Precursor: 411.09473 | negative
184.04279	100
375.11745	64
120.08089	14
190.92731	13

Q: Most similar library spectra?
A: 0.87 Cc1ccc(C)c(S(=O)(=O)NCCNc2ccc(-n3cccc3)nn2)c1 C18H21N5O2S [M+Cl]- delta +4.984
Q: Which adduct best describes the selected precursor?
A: [M+Cl]-
Q: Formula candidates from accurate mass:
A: C19H21FN2O3S (-1.0 ppm), C13H29ClN2O4S2 (-1.1 ppm), C13H24Cl2F2N4O2 (+2.4 ppm), C14H24F3O6P (-2.5 ppm), C18H20N2O7 (-4.6 ppm); 63 CHNOPSFCl formulas within 5 ppm
Q: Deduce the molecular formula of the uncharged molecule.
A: C19H21FN2O3S
Q: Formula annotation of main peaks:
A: 375.11745 C19H20FN2O3S-
Q: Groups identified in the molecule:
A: lactam; sulfonamide; benzene ring; aryl fluoride
Q: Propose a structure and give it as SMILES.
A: Cc1ccc(S(=O)(=O)NCC2CC(=O)N(c3ccc(F)cc3)C2)cc1C
Q: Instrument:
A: Orbitrap ID-X
Q: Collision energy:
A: merged NCE 15/20/60
